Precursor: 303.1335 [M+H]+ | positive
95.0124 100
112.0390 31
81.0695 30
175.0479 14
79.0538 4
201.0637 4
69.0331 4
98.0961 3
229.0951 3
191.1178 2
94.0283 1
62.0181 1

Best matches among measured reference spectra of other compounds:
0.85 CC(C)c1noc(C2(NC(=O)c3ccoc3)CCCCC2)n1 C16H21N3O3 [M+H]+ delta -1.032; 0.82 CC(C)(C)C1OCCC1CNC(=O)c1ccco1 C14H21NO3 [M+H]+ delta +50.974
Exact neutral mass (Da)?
302.1267
Candidate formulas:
C13H22ClF3O2 (+0.6 ppm), C11H19ClN6O2 (+1.4 ppm), C16H18N2O4 (-1.4 ppm), C10H24Cl2N4O2 (-4.7 ppm); 19 CHNOPSFCl formulas within 5 ppm
Assigned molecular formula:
C16H18N2O4
Label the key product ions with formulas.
112.0390 C5H6NO2+; 95.0124 C5H3O2+; 81.0695 C6H9+
Translate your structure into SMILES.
O=C(NC1CCCCC1NC(=O)c1ccco1)c1ccco1
Which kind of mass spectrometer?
Orbitrap ID-X
CE:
NCE 60
